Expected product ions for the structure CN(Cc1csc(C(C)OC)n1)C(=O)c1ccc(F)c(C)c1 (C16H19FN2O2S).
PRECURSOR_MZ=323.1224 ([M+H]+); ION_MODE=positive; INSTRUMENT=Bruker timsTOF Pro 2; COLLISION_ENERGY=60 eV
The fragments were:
Ion m/z,int,Annotation
153.0486,0.102,C7H9N2S+
137.0415,0.358,
109.0453,1.000,C7H6F+
89.0393,0.024,
83.0298,0.214,
